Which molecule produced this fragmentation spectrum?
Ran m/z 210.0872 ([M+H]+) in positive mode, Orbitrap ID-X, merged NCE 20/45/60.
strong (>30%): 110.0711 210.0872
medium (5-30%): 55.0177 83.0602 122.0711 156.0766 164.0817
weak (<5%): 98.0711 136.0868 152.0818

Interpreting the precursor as [M+H]+ gives M = 210.0872 - 1.0073, i.e. 209.0799 Da.
We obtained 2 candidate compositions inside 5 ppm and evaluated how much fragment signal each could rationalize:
C7H13F2N3S +0.5 ppm, 57%
C9H11N3O3 -0.6 ppm, 100%
C7H13F2N3S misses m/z 55.0177; C9H11N3O3 gets it as C3H3O+.
Result: C9H11N3O3 explains the most MS/MS signal at -0.6 ppm, RDBE 6.
The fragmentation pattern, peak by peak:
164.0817 C8H10N3O+, loss of formic acid (or H2O + CO) (CH2O2)
156.0766 C6H10N3O2+, loss of C3H2O
152.0818 C7H10N3O+, loss of C2H2O2
122.0711 C6H8N3+, loss of C3H4O3
110.0711 C5H8N3+, loss of C4H4O3
83.0602 C4H7N2+, loss of C5H5NO3
55.0177 C3H3O+, loss of C6H9N3O2
Assign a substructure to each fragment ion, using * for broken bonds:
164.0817 *CN1C(=O)CCn2nc(C)cc21
156.0766 *N(CC(=O)O)c1cc(C)nn1*
152.0818 *N1C(=O)CCn2nc(C)cc21
83.0602 *c1cc(C)nn1*
Confirmed: n1c(C)cc2n1CCC(=O)N2CC(=O)O (C9H11N3O3).
